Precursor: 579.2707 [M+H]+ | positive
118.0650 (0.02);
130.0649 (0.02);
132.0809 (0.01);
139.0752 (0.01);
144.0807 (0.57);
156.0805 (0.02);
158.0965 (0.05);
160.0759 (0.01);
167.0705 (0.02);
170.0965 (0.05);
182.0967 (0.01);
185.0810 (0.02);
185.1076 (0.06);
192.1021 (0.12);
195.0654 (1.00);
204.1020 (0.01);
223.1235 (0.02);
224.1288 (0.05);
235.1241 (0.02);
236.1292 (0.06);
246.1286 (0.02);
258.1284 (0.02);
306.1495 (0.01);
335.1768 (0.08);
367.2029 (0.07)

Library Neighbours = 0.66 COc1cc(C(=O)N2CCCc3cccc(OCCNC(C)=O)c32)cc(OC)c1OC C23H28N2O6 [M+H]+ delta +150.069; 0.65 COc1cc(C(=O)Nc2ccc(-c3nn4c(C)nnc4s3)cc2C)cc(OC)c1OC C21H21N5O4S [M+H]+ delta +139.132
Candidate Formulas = C28H35ClN10O2 (+0.2 ppm), C32H38N2O8 (+1.1 ppm), C34H32F2N6O (+4.9 ppm); 228 CHNOPSFCl formulas within 5 ppm
Formula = C32H38N2O8
Rdbe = 15
Np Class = Alkaloids / Tryptophan alkaloids / Yohimbine-like alkaloids
Smiles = COC(=O)C1C2CC3c4[nH]c5ccccc5c4CCN3CC2CC(OC(=O)c2cc(OC)c(OC)c(OC)c2)C1OC
Name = Deserpidine
Instrument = Orbitrap ID-X
Collision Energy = NCE 45%
